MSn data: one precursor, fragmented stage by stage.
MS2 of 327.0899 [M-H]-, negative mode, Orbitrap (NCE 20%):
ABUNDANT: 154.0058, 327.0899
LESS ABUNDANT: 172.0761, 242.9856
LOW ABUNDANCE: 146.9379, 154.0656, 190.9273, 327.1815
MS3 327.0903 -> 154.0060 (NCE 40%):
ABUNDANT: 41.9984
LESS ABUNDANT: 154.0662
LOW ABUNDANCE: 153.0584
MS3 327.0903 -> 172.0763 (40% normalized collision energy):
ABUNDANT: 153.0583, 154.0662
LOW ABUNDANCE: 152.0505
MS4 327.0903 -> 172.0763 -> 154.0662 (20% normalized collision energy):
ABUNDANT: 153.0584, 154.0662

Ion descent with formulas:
C18H16ClN2O2- -(C11H11NO)-> C7H5ClNO-
C18H16ClN2O2- -(C7H6ClNO)-> C11H10NO- -(H2O)-> C11H8N-
1. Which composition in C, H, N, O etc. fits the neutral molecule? C18H17ClN2O2
2. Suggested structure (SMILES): O=C(NC(CO)Cc1c[nH]c2ccccc12)c1ccc(Cl)cc1
